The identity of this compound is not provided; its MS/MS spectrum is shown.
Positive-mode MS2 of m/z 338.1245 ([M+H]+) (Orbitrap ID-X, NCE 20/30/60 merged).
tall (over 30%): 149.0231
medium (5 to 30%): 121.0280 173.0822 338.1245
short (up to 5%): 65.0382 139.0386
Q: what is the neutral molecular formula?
C17H15N5O3
Translate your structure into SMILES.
Cn1cc(-c2nccnc2CNC(=O)c2ccc3c(c2)OCO3)cn1
